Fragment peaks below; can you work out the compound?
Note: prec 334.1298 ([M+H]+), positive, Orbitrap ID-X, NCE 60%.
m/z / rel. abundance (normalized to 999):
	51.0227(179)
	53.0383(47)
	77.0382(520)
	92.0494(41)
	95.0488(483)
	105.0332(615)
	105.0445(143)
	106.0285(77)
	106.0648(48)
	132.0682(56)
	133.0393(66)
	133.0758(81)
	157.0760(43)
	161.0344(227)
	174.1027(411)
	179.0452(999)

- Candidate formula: C18H15N5O2
- What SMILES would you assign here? Cc1ccn(-c2cccc(NC(=O)c3cc(-c4ccoc4)n[nH]3)c2)n1
